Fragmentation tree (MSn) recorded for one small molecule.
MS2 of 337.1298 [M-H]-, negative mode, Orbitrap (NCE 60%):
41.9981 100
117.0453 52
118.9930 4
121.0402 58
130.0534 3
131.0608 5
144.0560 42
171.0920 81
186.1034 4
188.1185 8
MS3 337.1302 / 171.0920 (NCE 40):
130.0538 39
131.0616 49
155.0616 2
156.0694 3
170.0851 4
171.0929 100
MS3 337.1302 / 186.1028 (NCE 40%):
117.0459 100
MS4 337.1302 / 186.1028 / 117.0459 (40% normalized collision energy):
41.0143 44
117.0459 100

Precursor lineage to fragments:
C18H17N4O3-, minus C7H6N2O3 gives C11H11N2-
C18H17N4O3-, minus C7H5NO3 gives C11H12N3-, minus C4H7N gives C7H5N2-
{"formula": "C18H18N4O3", "smiles": "CC(C)C(NC(=O)c1ccc(C(=O)O)cn1)c1nc2ccccc2[nH]1"}
